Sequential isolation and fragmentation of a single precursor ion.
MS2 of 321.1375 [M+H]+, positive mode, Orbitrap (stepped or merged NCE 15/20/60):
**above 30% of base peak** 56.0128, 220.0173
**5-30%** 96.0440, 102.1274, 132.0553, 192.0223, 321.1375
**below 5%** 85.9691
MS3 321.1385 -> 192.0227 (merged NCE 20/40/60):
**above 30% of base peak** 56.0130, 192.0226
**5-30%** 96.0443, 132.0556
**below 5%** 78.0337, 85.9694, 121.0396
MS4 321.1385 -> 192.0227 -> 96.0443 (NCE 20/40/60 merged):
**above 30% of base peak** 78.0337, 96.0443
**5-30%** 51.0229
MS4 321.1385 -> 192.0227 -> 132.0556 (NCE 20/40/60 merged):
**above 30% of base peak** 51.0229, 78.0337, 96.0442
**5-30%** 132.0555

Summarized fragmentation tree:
C15H21N4O2S+ -(C7H15NO)-> C8H6N3OS+ -(C3N2S)-> C5H6NO+
C15H21N4O2S+ -(C7H15NO)-> C8H6N3OS+ -(COS)-> C7H6N3+
Question: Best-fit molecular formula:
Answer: C15H20N4O2S
Question: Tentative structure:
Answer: S(CC(=O)N(C(C)C)C(C)C)c1nc(=O)n2ccccc2n1
